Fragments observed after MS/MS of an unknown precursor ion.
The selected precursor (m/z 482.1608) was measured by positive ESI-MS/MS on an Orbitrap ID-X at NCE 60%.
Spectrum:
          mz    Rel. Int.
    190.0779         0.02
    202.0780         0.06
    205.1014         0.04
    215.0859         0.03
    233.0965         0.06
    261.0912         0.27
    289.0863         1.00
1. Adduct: [M+H]+
2. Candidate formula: C29H23NO6
3. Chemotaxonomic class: Carboxylic acids and derivatives
4. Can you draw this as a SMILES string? Cc1c(CC(=O)NC(Cc2ccccc2)C(=O)O)c(=O)oc2cc3occ(-c4ccccc4)c3cc12
5. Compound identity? EiM07-29223
